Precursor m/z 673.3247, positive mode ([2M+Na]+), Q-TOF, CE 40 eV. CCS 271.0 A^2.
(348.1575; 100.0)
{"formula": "C20H23NO3", "fragments": "348.1575 C20H23NNaO3+"}
